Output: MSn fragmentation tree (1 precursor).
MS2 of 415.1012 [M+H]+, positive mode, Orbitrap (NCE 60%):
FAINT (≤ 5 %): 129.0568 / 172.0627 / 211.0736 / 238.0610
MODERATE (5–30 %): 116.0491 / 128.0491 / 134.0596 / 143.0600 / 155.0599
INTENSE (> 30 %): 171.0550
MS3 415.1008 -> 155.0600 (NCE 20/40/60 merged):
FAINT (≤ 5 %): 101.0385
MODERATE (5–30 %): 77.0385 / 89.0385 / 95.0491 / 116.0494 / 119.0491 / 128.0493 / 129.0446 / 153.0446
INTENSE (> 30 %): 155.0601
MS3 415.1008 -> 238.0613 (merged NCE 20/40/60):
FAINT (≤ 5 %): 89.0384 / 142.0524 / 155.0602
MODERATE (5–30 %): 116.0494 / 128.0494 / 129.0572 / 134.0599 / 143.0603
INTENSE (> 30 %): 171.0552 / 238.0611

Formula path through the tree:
C20H14F3N4O3+ -(C7H6F3NO)-> C13H8N3O2+
Q: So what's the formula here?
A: C20H13F3N4O3
Q: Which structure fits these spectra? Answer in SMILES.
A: O=C(Cc1nnc(-c2ccc3ncccc3c2)o1)Nc1ccc(OC(F)(F)F)cc1
